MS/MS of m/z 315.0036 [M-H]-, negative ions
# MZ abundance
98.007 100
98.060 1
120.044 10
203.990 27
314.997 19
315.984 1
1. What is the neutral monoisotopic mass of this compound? 316.0107
2. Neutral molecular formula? C12H13ClN2O2S2
3. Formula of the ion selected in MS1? C12H12ClN2O2S2-
4. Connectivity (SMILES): O=S(=O)(Cc1ccccc1Cl)NCCc1nccs1
5. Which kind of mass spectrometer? Bruker timsTOF Pro 2
6. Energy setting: 20 eV
7. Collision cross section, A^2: 166.6
